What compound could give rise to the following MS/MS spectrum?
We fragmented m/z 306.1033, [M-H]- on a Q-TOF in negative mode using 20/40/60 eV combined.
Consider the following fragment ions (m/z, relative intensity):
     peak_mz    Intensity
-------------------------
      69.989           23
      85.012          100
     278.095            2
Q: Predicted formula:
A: C13H17N5O2S
Q: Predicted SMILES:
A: CCc1nnsc1C(=O)NC1CCOC1c1cnn(C)c1
